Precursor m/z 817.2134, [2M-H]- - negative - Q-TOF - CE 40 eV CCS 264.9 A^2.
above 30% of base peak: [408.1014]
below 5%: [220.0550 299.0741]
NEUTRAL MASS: 409.1096
FORMULA: C21H19N3O4S
RDBE: 14
SMILES: c1(C)c(O)ccc2c(CSc3nnc(C4CC4)n3Cc3ccco3)cc(=O)oc12
